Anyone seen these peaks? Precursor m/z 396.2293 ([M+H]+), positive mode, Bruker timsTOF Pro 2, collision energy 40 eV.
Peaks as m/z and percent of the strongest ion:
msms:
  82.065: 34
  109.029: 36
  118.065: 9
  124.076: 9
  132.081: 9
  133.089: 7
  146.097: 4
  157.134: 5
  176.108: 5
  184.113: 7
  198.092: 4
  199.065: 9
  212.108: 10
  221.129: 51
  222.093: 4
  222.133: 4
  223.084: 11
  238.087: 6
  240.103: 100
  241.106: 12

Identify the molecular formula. C23H29N3O3
functional_groups: amide, aniline nitrogen, benzene ring, pyrrolidine, furan
Name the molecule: N-[(1-acetylpyrrolidin-3-yl)methyl]-N-methyl-2-[(2-methyl-2,3-dihydro-1H-indol-1-yl)methyl]furan-3-carboxamide
Structure, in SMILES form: CN(CC1CCN(C(C)=O)C1)C(=O)c1ccoc1CN1c2ccccc2CC1C
